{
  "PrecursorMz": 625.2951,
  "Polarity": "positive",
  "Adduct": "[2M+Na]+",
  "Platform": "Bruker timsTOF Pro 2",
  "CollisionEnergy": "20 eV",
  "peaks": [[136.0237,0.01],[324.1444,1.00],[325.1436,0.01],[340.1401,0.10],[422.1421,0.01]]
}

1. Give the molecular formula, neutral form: C15H19N5O2
2. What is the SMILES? O=C(NCC1CCC(c2ncn[nH]2)O1)c1[nH]ccc1C1CC1
